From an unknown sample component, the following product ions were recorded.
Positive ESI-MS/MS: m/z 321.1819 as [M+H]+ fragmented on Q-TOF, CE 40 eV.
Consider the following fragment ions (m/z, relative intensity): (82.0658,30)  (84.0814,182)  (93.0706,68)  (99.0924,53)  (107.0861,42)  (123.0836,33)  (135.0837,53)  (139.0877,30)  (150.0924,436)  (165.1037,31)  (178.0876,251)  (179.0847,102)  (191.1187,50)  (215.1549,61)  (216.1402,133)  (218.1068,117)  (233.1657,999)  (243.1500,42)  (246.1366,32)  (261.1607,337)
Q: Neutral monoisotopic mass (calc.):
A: 320.1736
Q: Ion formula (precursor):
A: C17H25N2O4+
Q: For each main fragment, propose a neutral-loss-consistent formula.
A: 261.1607 C15H21N2O2+, 233.1657 C14H21N2O+, 218.1068 C12H14N2O2+, 215.1549 C14H19N2+, 178.0876 C10H12NO2+, 150.0924 C9H12NO+, 93.0706 C7H9+, 84.0814 C5H10N+
Q: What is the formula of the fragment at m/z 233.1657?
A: C14H21N2O+
Q: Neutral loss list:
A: C2H4O2 (acetic acid) to 261.1607
Q: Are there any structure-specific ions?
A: 84.0814 = tetrahydropyridinium (piperidine type)
Q: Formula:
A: C17H24N2O4
Q: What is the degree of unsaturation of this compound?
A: 7
Q: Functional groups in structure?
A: carboxylic acid, amide, piperidine
Q: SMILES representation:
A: CC1(C)CCc2onc(C(=O)N3CCCCC3CC(=O)O)c2C1
